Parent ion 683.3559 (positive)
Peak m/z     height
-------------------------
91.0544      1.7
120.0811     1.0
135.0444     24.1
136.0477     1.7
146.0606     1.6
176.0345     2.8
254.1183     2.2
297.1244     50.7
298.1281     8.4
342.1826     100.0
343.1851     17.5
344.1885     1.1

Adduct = [2M+H]+
Formula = C19H23N3O3
Precursor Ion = C38H47N6O6+
Smiles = CN(C)Cc1ccc(CNC(=O)NCc2ccc3c(c2)OCO3)cc1
Instrument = Bruker timsTOF Pro 2
Collision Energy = 20/40/60 eV combined
Ccs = 248.3
